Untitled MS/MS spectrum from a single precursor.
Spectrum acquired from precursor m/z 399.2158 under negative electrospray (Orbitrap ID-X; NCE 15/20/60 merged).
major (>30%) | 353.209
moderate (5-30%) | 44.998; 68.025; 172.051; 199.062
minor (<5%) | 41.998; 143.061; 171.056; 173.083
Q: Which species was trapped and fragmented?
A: [M+HCOO]-
Q: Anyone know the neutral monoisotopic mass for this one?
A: 354.2168
Q: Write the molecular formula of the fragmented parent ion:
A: C20H27N6O3-
Q: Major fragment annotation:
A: 353.209 C19H25N6O-; 199.062 C10H7N4O-; 68.025 C2H2N3-; 41.998 CNO-
Q: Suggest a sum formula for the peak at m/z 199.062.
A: C10H7N4O-
Q: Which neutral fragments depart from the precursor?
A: CH2O2 (formic acid from the adduct) to 353.209
Q: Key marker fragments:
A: 41.998 = cyanate
Q: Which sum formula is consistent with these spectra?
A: C19H26N6O
Q: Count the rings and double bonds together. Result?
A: 10
Q: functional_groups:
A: tertiary amine, urea, benzene ring, piperidine, pyrrolidine
Q: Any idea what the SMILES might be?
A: O=C(Nc1cccc(Cn2cncn2)c1)N1CCCC(N2CCCC2)C1
